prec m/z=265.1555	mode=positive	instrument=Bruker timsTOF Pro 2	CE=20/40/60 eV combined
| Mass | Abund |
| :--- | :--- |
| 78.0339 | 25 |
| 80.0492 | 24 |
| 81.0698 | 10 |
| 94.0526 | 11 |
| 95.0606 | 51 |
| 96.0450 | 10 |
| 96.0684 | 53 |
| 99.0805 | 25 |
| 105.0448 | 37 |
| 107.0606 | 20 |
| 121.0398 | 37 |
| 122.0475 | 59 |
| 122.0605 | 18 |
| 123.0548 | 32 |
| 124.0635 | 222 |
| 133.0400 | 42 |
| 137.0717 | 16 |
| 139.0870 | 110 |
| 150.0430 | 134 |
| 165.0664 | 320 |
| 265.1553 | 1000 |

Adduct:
[M+H]+
Neutral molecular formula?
C14H20N2O3
Write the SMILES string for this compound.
COc1ccc(NC(=O)C2CCCOC2C)c(C)n1
